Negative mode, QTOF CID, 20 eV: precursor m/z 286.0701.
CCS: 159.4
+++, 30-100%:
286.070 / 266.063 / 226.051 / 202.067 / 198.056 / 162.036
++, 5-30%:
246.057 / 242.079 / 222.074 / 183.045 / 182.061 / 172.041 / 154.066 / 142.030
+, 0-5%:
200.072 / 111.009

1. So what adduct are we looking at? [M-H]-
2. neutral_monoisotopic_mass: 287.0769
3. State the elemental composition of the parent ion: C13H11F3NO3-
4. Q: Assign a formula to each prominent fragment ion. 266.063 C13H10F2NO3-, 246.057 C13H9FNO3-, 242.079 C12H11F3NO-, 226.051 C13H8NO3-, 202.067 C12H9FNO-, 198.056 C12H8NO2-, 172.041 C7H7FNO3-, 162.036 C9H5FNO-
5. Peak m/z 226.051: C13H8NO3-
6. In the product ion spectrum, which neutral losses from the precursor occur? FH (hydrogen fluoride) to 266.063, CO2 (carbon dioxide) to 242.079
7. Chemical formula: C13H12F3NO3
8. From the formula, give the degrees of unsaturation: 7
9. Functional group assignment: carboxylic acid; amide; benzene ring; trifluoromethyl
10. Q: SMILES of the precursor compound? C(=O)(NC(c1ccccc1)C(F)(F)F)C1CC1C(=O)O
